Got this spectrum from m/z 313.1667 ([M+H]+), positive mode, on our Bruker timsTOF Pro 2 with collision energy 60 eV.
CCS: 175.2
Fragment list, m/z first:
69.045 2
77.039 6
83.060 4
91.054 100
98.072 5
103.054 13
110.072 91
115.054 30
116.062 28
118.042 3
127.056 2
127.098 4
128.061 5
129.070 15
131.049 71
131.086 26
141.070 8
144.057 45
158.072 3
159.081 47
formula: C17H20N4O2
smiles: CCc1oc2ccccc2c1CC(=O)NCCc1ncn(C)n1
